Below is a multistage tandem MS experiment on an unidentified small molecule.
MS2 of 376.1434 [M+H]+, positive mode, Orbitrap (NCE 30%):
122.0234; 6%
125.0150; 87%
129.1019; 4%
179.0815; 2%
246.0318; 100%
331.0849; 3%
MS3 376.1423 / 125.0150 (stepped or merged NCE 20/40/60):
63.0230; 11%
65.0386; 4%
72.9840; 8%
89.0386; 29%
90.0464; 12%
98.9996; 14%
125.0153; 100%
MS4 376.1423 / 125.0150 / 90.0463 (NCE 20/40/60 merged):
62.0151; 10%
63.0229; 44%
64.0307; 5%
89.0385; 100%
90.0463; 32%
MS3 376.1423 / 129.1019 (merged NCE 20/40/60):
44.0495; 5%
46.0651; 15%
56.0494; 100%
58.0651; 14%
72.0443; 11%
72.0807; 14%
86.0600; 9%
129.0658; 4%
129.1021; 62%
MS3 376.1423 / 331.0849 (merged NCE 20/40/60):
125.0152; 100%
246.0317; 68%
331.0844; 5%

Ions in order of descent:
C19H23ClN3O3+, minus C12H17N3O3 gives C7H6Cl+, minus Cl gives C7H6+
C19H23ClN3O3+, minus C13H10ClNO2 gives C6H13N2O+
C19H23ClN3O3+, minus C2H7N gives C17H16ClN2O3+
{"formula": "C19H22ClN3O3", "smiles": "CCN(CC(=O)N(C)C)C(=O)c1ccc(=O)n(Cc2ccccc2Cl)c1"}
